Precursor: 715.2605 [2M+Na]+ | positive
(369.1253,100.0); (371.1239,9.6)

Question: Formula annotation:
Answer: C18H22N2O3S
Question: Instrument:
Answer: Bruker timsTOF Pro 2
Question: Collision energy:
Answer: 20 eV
Question: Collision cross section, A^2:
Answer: 270.3
